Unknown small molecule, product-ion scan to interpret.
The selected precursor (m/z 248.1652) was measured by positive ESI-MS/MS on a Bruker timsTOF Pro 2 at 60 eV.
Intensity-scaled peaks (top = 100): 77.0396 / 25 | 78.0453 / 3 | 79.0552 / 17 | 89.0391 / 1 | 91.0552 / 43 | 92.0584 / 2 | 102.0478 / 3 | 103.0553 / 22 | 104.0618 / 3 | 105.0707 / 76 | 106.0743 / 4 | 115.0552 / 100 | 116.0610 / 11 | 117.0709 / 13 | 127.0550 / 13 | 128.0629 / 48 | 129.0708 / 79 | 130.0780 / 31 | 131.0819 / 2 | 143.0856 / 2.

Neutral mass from [M+H]+: 248.1652 - 1.0073 = 247.1579 Da.
My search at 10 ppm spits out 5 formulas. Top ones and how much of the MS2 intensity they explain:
C8H21N7S 0.0 ppm, 3%
C12H22FNO3 -1.8 ppm, 1%
C15H21NO2 +2.8 ppm, 92%
C8H18FN7O +9.1 ppm, 61%
C15H21NO2 was retained as the molecular formula: +2.8 ppm, RDBE 6, best fragment agreement.
Top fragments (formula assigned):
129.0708 C10H9+, loss of C5H13NO2
128.0629 C10H8+, loss of C5H14NO2
115.0552 C9H7+, loss of C6H15NO2
105.0707 C8H9+, loss of C7H13NO2
91.0552 C7H7+, loss of C8H15NO2; benzyl/tropylium
Fragment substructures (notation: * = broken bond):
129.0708 *CCC(*)c1ccccc1C
115.0552 *CC(*)c1ccccc1C
105.0707 *C(*)c1ccccc1C
91.0552 *c1ccccc1C
With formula C15H21NO2, the structure that explains the spectrum is Cc1ccccc1C1CCCN1CCCC(=O)O.
